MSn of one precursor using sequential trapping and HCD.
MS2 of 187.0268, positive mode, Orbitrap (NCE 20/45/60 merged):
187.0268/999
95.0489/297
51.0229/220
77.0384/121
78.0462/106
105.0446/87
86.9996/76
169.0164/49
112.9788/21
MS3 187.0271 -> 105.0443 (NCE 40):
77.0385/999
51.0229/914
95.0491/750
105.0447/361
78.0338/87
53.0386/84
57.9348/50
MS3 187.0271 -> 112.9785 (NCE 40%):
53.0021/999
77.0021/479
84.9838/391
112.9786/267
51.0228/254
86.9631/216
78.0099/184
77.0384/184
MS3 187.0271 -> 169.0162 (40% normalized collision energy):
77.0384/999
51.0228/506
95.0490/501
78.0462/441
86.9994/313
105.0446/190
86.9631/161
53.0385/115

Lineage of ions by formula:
C7H8ClN2O2+ -(CH3ClO2)-> C6H5N2+
C7H8ClN2O2+ -(H2O)-> C7H6ClN2O+
Ion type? [M+H]+
What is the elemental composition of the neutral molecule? C7H7ClN2O2
In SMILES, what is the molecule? O=C(O)c1n[nH]c(C2CC2)c1Cl
